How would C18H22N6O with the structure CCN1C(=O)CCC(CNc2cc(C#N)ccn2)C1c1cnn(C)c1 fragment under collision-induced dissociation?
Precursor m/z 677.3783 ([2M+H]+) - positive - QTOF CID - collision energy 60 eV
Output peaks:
abundant (>30%): 163.0850 [C9H11N2O+], 208.1412. less abundant (5-30%): 133.0768 [C8H9N2+], 149.1070 [C9H13N2+], 220.1466.
